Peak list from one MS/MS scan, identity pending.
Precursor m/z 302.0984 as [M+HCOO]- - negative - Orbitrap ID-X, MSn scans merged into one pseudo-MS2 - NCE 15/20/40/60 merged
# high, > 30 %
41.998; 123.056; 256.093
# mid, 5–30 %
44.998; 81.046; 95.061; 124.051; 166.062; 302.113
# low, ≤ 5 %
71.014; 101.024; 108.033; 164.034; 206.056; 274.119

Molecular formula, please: C10H15N3O5
Identify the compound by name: 5-Methylcytidine
Predicted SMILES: Cc1cn(C2OC(CO)C(O)C2O)c(=O)nc1N
